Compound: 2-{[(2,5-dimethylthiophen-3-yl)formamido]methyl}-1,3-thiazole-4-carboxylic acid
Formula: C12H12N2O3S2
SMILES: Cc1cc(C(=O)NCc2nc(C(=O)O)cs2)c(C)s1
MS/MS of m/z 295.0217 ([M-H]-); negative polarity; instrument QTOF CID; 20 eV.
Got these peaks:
ABUNDANT [>30%]: 113.018 [C4H5N2S-]; 251.032 [C11H11N2OS2-]
LESS ABUNDANT [5-30%]: 178.031; 179.029; 210.006; 217.045
LOW ABUNDANCE [<5%]: 233.021 [C11H9N2S2-]; 295.022 [C12H11N2O3S2-]
